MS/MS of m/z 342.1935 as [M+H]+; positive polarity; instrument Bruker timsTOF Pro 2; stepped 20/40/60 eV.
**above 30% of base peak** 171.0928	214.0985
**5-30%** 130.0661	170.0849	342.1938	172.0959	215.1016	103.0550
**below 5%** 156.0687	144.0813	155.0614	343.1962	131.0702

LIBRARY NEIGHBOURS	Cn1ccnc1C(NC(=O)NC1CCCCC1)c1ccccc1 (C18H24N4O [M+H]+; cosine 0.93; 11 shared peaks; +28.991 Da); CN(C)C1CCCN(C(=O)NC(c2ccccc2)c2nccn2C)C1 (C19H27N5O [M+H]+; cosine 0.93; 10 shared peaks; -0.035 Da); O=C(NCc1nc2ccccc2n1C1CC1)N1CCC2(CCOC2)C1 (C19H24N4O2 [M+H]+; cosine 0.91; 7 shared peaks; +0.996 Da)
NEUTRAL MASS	341.1852
FORMULA	C18H23N5O2
FRAGMENTS	214.0985 C12H12N3O+, 171.0928 C11H11N2+, 170.0849 C11H10N2+
GROUPS	amide, urea, benzene ring, piperazine, imidazole
SMILES	c1ccc(C(NC(=O)N2CCN(C(C)=O)CC2)c2nccn2C)cc1
